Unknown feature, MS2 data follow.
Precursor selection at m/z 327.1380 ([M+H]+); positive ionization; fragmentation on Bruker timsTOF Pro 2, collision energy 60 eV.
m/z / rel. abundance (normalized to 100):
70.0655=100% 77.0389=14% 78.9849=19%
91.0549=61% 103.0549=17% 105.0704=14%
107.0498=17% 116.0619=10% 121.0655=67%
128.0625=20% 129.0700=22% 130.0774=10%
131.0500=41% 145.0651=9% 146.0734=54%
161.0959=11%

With [M+H]+ as the ion type, we get M = 327.1380 - 1.0073 = 326.1307.
Tolerance 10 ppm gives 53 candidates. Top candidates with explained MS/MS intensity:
C15H22N2O4S +2.1 ppm, 100%
C18H19ClN4 +2.8 ppm, 96%
C17H24Cl2N2 -2.9 ppm, 96%
No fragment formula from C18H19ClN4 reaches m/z 78.9849, yet C15H22N2O4S explains it as CH3O2S+.
Preferred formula C15H22N2O4S -- +2.1 ppm, RDBE 6, strongest fragment support.
My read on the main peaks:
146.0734 C10H10O+, loss of C5H13N2O3S
131.0500 C9H7O+, loss of C6H16N2O3S
129.0700 C10H9+, loss of C5H14N2O4S
128.0625 C10H8+, loss of C5H15N2O4S
121.0655 C8H9O+, loss of C7H14N2O3S
91.0549 C7H7+, loss of C8H16N2O4S; benzyl/tropylium
70.0655 C4H8N+, loss of C11H15NO4S; pyrrolinium (proline/pyrrolidine immonium)
Rough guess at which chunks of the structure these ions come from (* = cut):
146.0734 *CCC(*)c1ccc(OC)cc1
131.0500 *CC(*)c1ccc(OC)cc1
121.0655 *C(*)c1ccc(OC)cc1
70.0655 *C1CCCN1*
The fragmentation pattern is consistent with COc1ccc(C2CCCN2C(=O)NCCS(C)(=O)=O)cc1, formula C15H22N2O4S.
